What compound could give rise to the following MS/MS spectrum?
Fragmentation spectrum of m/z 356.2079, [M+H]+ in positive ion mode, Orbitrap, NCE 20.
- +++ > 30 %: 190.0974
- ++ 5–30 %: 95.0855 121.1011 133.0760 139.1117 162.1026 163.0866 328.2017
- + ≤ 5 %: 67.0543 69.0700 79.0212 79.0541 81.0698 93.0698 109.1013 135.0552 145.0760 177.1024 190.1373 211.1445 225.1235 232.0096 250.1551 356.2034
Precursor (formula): C19H26N5O2+. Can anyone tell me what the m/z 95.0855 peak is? C7H11+. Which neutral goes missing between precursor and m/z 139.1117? C10H11N5O. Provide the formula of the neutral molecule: C19H25N5O2. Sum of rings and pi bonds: 10. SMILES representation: Cc1ccc(-c2nnn(CC(=O)NC3CCCC34CCOCC4)n2)cc1.
